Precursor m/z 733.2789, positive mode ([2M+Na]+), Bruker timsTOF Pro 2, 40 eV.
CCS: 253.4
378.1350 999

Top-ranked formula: C18H18FN5O2
